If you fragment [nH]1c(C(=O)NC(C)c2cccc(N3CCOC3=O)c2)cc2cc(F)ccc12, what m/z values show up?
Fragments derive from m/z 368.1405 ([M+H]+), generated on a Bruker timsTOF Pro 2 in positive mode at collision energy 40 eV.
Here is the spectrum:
91.0556: 0.037
103.0551: 0.035
104.0600: 0.065
105.0706: 0.087
106.0659: 0.021
117.0602: 0.093
118.0661: 0.386
129.0704: 0.040
130.0663: 0.093
131.0738: 0.234
136.0564: 0.138
144.0814: 0.057
146.0974: 0.379
162.0359: 0.058
172.0765: 0.050
190.0868: 1.000
